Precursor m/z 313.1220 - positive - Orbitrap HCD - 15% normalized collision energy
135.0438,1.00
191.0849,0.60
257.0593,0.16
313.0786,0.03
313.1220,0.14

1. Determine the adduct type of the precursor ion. [M+H]+
2. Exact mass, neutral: 312.1144
3. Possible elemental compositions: C14H20N2O4S (+1.1 ppm), C7H17F5N6S (-2.7 ppm), C7H15ClF2N10 (+3.0 ppm), C17H16F4O (+3.2 ppm), C9H21ClN6O2S (+3.8 ppm); 29 CHNOPSFCl formulas within 5 ppm
4. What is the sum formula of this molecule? C14H20N2O4S
5. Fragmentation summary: 257.0593 C10H13N2O4S+, 191.0849 C7H15N2O2S+, 135.0438 C8H7O2+
6. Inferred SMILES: c1cc2c(cc1CNS(=O)(=O)N1CCCCCC1)OCO2
7. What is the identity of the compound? N-(1,3-benzodioxol-5-ylmethyl)-1-azepanesulfonamide
